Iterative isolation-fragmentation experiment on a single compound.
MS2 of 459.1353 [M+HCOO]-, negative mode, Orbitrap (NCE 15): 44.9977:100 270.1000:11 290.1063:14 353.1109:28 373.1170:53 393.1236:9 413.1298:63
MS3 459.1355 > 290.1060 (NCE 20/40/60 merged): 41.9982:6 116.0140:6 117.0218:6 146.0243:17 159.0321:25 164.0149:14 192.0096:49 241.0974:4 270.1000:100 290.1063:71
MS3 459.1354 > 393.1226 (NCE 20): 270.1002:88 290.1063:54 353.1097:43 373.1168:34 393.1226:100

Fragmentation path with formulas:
C18H21F6N2O5- -(CH3FO2)-> C17H18F5N2O3-
{"formula": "C17H20F6N2O3", "class": "Benzoic acids and derivatives", "smiles": "O=C(NCC1CCCCN1)c1cc(OCC(F)(F)F)ccc1OCC(F)(F)F", "name": "flecainide"}
